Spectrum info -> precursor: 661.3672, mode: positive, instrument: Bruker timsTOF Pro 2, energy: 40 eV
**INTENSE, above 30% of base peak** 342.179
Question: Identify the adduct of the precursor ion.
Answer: [2M+Na]+
Question: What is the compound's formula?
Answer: C17H25N3O3
Question: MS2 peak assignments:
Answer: 342.179 C17H25N3NaO3+
